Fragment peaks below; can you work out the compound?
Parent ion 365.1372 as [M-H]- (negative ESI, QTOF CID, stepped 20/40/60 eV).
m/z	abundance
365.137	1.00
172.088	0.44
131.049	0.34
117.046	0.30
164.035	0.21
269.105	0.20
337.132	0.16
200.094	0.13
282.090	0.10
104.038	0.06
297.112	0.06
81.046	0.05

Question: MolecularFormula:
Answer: C18H18N6O3
Question: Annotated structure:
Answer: CC(NC(=O)c1ccco1)C(=O)Nc1cccc(-c2nnnn2C2CC2)c1
